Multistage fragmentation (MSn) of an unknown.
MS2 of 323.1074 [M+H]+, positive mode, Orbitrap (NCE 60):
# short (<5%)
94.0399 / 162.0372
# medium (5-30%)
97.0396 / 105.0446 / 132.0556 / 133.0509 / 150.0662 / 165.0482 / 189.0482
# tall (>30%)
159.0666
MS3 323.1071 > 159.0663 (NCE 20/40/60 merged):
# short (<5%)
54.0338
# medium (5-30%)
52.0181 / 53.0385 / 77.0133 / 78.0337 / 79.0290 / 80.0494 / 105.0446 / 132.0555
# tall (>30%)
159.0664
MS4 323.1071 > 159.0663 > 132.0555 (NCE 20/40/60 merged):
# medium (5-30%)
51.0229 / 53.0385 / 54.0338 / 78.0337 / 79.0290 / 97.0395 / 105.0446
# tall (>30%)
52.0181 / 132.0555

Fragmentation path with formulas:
C16H15N6S+ -(C8H8N2S)-> C8H7N4+ -(CHN)-> C7H6N3+
Formula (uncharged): C16H14N6S. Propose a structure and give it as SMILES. CN(c1nc2ccccc2s1)C1CN(c2nccnc2C#N)C1.
